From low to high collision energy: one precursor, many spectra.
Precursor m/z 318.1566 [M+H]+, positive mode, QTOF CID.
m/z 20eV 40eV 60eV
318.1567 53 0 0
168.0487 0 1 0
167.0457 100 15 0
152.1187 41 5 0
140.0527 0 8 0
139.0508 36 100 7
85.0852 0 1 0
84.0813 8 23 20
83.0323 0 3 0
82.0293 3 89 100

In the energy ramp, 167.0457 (C7H7N2O3+) starts as the base peak and 82.0293 (C4H4NO+) ends as it.
- Fragment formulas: 167.0457 C7H7N2O3+, 152.1187 C8H14N3+, 139.0508 C6H7N2O2+, 84.0813 C5H10N+, 82.0293 C4H4NO+
- State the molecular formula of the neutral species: C15H19N5O3
- Which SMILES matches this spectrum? c1cnn(C2CCCN(C(=O)Cn3ccc(=O)n(C)c3=O)C2)c1
